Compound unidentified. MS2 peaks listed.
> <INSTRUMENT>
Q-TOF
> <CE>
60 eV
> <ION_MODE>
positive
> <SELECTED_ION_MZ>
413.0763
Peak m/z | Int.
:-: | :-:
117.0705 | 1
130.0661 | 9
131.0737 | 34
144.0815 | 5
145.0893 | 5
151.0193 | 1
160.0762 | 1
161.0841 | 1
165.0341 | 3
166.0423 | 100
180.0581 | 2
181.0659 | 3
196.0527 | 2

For [M+H]+ the neutral molecule weighs 413.0763 - 1.0073 = 412.0690.
Formula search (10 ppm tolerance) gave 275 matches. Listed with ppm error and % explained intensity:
C13H10F2N8O6 -0.3 ppm, 100%
C23H12N2O6 -1.2 ppm, 100%
C18H21ClN2O3S2 +2.0 ppm, 100%
Fragment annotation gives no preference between C18H21ClN2O3S2 and C23H12N2O6; C18H21ClN2O3S2 is the formula (+2.0 ppm, RDBE 9).
So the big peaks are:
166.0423 C9H9ClN+, loss of C9H13NO3S2
145.0893 C10H11N+, loss of C8H11ClNO3S2
144.0815 C10H10N+, loss of C8H12ClNO3S2
131.0737 C9H9N+, loss of C9H13ClNO3S2
130.0661 C9H8N+, loss of C9H14ClNO3S2
Which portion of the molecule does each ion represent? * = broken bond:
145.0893 *c1cccc2c1C(C)(C)CN2*
144.0815 *c1cccc2c1C(C)(C)CN2*
Note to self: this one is CC(=O)NCCc1ccc(S(=O)(=O)N2CC(C)(C)c3c(Cl)cccc32)s1, C18H21ClN2O3S2.
